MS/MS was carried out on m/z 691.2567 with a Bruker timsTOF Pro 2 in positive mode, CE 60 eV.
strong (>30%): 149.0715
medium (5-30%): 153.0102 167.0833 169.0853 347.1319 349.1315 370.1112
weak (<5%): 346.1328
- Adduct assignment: [2M+H]+
- Monoisotopic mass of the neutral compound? 345.1244
- Write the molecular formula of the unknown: C18H20ClN3O2
- State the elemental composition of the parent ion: C36H41Cl2N6O4+
- Groups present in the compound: amide, benzene ring, pyrrolidine, pyrazole, aryl chloride
- SMILES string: C(=O)(c1cc(C2CC2)n(C)n1)N1CCC(Oc2ccccc2Cl)C1
- What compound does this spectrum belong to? 3-[3-(2-chlorophenoxy)pyrrolidine-1-carbonyl]-5-cyclopropyl-1-methyl-1H-pyrazole
